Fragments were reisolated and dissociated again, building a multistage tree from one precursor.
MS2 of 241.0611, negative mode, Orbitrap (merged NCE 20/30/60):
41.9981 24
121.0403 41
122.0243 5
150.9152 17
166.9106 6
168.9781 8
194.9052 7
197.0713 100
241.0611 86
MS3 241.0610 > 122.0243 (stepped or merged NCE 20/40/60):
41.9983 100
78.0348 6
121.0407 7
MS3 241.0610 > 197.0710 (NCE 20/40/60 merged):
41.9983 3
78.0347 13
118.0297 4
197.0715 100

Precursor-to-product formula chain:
C13H9N2O3- -(CO2)-> C12H9N2O-
Adduct: [M-H]-
Formula: C13H10N2O3
Smiles: O=C(O)c1cccc(NC(=O)c2cccnc2)c1
